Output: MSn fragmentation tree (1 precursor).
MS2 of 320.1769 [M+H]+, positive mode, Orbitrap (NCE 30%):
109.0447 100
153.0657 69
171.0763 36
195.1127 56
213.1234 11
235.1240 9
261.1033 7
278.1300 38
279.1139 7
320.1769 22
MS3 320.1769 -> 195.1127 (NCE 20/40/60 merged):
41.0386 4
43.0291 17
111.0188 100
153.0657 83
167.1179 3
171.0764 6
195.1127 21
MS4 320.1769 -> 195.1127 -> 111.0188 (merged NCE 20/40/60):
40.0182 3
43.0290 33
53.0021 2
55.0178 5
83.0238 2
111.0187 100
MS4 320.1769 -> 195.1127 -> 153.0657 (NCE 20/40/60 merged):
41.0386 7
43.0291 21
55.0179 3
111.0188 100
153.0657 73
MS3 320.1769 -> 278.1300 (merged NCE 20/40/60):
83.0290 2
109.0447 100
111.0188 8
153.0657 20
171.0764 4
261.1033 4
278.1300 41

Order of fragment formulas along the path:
C17H23FN3O2+ -(C7H8FN)-> C10H15N2O2+ -(C3H6)-> C7H9N2O2+
C17H23FN3O2+ -(C3H6)-> C14H17FN3O2+
Q: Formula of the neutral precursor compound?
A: C17H22FN3O2
Q: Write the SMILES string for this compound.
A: CCCOc1nn(CCC)cc1C(=O)NCc1ccc(F)cc1
